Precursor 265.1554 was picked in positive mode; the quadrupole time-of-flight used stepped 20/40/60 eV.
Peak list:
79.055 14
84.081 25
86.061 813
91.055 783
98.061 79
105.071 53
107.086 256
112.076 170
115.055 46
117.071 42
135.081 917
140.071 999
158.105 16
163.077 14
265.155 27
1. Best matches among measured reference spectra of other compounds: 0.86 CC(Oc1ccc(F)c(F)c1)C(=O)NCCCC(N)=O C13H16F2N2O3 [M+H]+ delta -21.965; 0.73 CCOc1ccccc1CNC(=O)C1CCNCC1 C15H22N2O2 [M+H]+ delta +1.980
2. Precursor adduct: [M+H]+
3. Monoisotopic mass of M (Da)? 264.1474
4. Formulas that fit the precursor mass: C11H21FN2O4 (-1.6 ppm), C14H20N2O3 (+2.8 ppm), C12H17FN6 (-6.6 ppm); 13 CHNOPSFCl formulas within 10 ppm
5. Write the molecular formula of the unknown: C14H20N2O3
6. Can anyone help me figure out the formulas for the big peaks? 140.071 C7H10NO2+, 135.081 C9H11O+, 112.076 C6H10NO+, 107.086 C8H11+, 105.071 C8H9+, 98.061 C5H8NO+, 91.055 C7H7+, 86.061 C4H8NO+
7. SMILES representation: c1cc(C)ccc1OC(C)C(=O)NCCCC(N)=O
